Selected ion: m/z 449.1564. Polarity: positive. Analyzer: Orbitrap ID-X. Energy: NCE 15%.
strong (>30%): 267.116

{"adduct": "[M+H]+", "neutral_mass": "448.1493", "formula": "C20H22F2N6O2S", "fragments": "267.116 C13H19N2O2S+", "smiles": "Cc1ccc(S(=O)(=O)N2CCN(Cc3nnnn3-c3ccc(F)c(F)c3)CC2)c(C)c1"}
